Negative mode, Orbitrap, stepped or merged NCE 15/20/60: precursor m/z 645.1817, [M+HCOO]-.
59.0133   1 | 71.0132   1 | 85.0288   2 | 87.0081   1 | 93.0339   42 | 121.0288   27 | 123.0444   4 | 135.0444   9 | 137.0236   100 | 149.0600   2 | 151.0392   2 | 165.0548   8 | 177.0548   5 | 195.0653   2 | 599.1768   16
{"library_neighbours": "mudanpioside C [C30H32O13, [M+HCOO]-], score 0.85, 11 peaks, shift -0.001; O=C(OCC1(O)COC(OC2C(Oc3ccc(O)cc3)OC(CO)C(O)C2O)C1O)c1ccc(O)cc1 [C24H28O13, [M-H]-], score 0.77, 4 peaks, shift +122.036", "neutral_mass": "600.1843", "candidate_formulas": "C30H32O13 (-1.3 ppm), C27H28Cl2F2N10 (-1.4 ppm), C28H22F6N8O (+2.4 ppm), C22H38ClF4N2O6PS (+3.7 ppm); 421 CHNOPSFCl formulas within 5 ppm", "formula": "C30H32O13", "precursor_ion": "C31H33O15-", "fragments": "165.0548 C9H9O3-, 137.0236 C7H5O3-, 135.0444 C8H7O2-, 121.0288 C7H5O2-, 93.0339 C6H5O-", "np_class": "Terpenoids > Monoterpenoids", "smiles": "CC12CC3(O)OC(O1)C1(COC(=O)c4ccc(O)cc4)C3CC21OC1OC(COC(=O)c2ccccc2)C(O)C(O)C1O", "name": "Benzoyloxypaeoniflorin"}
